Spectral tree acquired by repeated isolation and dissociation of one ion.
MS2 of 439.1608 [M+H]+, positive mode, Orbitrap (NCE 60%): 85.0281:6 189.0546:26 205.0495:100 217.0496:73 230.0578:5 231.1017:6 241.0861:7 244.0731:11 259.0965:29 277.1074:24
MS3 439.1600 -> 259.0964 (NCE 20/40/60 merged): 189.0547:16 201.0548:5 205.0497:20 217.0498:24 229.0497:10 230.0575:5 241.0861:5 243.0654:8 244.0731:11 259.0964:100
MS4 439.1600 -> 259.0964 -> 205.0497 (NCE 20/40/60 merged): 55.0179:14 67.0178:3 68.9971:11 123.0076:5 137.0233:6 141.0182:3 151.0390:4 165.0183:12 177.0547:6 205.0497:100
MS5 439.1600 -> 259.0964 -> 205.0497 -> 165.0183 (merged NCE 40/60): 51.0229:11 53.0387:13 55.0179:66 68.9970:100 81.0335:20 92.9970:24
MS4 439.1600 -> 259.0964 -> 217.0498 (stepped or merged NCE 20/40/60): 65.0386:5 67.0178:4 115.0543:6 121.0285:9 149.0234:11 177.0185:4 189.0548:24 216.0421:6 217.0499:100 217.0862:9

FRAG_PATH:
C21H27O10+ -(C6H12O6)-> C15H15O4+ -(C4H6)-> C11H9O4+ -(C3H4)-> C8H5O4+
C21H27O10+ -(C6H12O6)-> C15H15O4+ -(C3H6)-> C12H9O4+
Which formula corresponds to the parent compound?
C21H26O10
Identify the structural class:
1-benzopyrans
Candidate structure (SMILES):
Cc1cc(=O)c2c(O)c3c(cc2o1)OC(C(C)(C)OC1OC(CO)C(O)C(O)C1O)C3
Record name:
Monnieriside g
